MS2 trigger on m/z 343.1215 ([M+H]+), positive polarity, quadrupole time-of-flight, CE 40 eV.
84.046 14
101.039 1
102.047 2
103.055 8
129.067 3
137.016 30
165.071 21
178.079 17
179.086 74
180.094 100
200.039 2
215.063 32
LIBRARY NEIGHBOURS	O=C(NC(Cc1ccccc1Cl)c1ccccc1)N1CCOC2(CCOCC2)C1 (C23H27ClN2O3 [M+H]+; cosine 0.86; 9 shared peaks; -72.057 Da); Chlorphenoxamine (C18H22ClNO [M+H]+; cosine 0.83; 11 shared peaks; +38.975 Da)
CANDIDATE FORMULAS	C19H19ClN2O2 (+2.1 ppm), C10H20F5N2O3P (+3.1 ppm), C11H23ClN4O4S (+4.0 ppm), C9H23ClN8S2 (-9.8 ppm); 78 CHNOPSFCl formulas within 10 ppm
FORMULA	C19H19ClN2O2
GROUPS	amide, lactam, benzene ring, aryl chloride
NAME	(2R)-N-[2-(2-chlorophenyl)-1-phenylethyl]-5-oxopyrrolidine-2-carboxamide
SMILES	O=C1CCC(C(=O)NC(Cc2ccccc2Cl)c2ccccc2)N1
